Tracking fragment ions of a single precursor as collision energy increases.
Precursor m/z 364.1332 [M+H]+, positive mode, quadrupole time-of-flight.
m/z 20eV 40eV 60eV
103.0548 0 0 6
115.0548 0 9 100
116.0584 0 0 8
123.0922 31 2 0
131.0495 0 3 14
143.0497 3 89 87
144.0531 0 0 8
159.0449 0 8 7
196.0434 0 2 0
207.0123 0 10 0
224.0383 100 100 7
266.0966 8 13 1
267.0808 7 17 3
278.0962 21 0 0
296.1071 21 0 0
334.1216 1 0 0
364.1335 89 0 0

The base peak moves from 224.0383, C10H10NO3S+, at the lowest energy to 115.0548, C9H7+, at the highest.
1. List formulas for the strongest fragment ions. 296.1071 C13H18N3O3S+, 278.0962 C13H16N3O2S+, 267.0808 C12H15N2O3S+, 266.0966 C12H16N3O2S+, 224.0383 C10H10NO3S+, 143.0497 C10H7O+, 123.0922 C7H11N2+, 115.0548 C9H7+
2. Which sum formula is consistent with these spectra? C17H21N3O4S
3. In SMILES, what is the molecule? NS(=O)(=O)c1cc(C(=O)N2CCN(C(=O)C3CC3)C2)cc2c1CCC2
